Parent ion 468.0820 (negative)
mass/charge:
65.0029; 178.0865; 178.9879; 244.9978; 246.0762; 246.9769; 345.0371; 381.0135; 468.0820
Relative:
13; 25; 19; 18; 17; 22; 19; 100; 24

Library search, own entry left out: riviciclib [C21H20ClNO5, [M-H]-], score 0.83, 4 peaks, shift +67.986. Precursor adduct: [M-H]-. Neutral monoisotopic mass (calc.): 469.0904. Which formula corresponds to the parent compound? C22H19ClF3NO5. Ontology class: Flavonoids / Flavones. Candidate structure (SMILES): CN1CCC(c2c(O)cc(O)c3c(=O)cc(-c4ccc(C(F)(F)F)cc4Cl)oc23)C1CO. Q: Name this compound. Voruciclib. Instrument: Orbitrap ID-X. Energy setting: NCE 60%.
